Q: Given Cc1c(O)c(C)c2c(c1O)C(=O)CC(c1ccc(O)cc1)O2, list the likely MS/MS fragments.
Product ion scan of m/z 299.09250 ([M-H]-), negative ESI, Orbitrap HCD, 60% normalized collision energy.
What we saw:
**intense (above 30% of base peak)** 135.04442 119.04950 79.01829
**moderate (5-30%)** 179.03404 151.03919 111.04446 93.03389 91.05464
**faint (below 5%)** 205.04980 193.04967 165.05486 123.04443 55.01834
